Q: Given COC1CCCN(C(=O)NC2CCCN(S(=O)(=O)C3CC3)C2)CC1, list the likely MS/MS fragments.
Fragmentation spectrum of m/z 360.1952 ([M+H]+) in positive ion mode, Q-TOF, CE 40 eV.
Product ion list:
81.0708=6|96.0816=13|98.0971=19|102.0557=100|112.1131=6|124.0761=10|124.1137=3|130.1236=12|134.0274=3|156.1027=60|188.0746=12|360.1954=4
CCS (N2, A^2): 179.2
